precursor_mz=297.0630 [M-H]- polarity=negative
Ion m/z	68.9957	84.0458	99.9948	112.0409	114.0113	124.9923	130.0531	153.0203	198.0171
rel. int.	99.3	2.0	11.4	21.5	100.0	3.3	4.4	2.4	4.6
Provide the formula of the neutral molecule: C11H14ClF3N2O2
Which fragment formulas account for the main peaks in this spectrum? 114.0113 C5H5ClN-; 112.0409 C5H6NO2-; 99.9948 C4H3ClN-; 68.9957 CF3-
Structure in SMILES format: CCC(NC(=O)c1cc(Cl)cn1C)C(O)C(F)(F)F
Instrument: Bruker timsTOF Pro 2
Energy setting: 60 eV
Collision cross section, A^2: 159.4
